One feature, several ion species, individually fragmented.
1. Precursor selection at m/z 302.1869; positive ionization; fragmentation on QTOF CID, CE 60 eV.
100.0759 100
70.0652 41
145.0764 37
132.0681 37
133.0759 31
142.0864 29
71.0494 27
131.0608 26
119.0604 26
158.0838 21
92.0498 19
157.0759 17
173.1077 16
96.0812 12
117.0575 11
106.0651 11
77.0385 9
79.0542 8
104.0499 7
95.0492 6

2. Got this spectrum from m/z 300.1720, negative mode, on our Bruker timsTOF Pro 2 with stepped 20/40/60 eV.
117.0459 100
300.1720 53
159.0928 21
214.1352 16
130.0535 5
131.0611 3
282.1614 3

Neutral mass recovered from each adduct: 301.1796 from 302.1869 as [M+H]+, 301.1793 from 300.1720 as [M-H]-.
{"formula": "C17H23N3O2", "fragments": "from the [M-H]- precursor, 214.1352 C13H16N3-, 159.0928 C10H11N2-, 131.0611 C8H7N2-, 130.0535 C8H6N2-, 117.0459 C7H5N2-", "smiles": "CCCn1c(CN2CCCC2CC(=O)O)nc2ccccc21"}
